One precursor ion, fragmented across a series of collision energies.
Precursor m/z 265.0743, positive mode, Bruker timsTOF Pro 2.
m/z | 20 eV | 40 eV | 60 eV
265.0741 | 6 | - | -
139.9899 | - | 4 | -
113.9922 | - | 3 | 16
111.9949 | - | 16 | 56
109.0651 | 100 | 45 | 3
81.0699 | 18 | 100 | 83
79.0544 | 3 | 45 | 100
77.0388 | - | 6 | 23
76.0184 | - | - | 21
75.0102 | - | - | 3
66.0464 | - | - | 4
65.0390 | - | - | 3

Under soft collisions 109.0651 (C7H9O+) leads; under hard collisions 79.0544 (C6H7+) leads.
{"adduct": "[M+H-CH3OH]+", "formula": "C14H17ClN2O3", "smiles": "COC(=O)C1CCCCC1NC(=O)c1ccc(Cl)cn1"}
